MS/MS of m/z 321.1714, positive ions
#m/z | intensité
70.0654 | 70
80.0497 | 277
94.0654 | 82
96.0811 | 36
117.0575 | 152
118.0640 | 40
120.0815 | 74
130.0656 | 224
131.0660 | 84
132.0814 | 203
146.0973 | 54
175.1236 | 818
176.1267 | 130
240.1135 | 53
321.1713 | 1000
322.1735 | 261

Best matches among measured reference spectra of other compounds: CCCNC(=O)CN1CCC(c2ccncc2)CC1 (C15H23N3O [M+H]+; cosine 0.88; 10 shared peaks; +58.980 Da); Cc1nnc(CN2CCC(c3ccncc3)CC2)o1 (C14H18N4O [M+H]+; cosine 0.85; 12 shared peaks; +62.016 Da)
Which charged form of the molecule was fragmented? [M+H]+
Which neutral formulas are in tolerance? C11H22ClFN8 (+0.4 ppm), C19H20N4O (+1.3 ppm), C15H25FO6 (+1.9 ppm), C12H17FN10 (+6.1 ppm); 31 CHNOPSFCl formulas within 10 ppm
Based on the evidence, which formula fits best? C19H20N4O
Determine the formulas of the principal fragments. 175.1236 C11H15N2+, 132.0814 C9H10N+, 130.0656 C9H8N+, 120.0815 C8H10N+, 117.0575 C8H7N+, 94.0654 C6H8N+, 80.0497 C5H6N+, 70.0654 C4H8N+
Precursor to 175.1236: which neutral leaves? C8H6N2O
Give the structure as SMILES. N#Cc1ccc(NC(=O)CN2CCC(c3ccncc3)CC2)cc1
Which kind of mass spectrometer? Bruker timsTOF Pro 2
Which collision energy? stepped 20/40/60 eV
Collision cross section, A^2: 190.8
